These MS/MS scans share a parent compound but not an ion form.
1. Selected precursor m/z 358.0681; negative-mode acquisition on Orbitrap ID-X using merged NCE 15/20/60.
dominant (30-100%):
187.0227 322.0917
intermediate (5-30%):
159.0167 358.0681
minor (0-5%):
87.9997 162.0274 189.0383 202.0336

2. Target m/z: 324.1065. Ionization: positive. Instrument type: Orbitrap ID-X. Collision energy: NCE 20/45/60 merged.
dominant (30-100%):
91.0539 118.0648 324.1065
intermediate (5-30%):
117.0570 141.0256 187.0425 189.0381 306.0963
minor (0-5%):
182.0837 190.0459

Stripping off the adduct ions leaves 323.0987 from 358.0681 as [M+Cl]-; 323.0992 from 324.1065 as [M+H]+.
Q: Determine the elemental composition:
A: C14H12F3N5O
Q: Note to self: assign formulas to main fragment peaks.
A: from the [M+Cl]- precursor, 322.0917 C14H11F3N5O-; 189.0383 C6H4F3N4-; 187.0227 C6H2F3N4-
Q: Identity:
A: 1-phenyl-2-{[3-(trifluoromethyl)-[1,2,4]triazolo[4,3-b]pyridazin-6-yl]amino}ethan-1-ol
Q: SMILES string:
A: OC(CNc1ccc2nnc(C(F)(F)F)n2n1)c1ccccc1
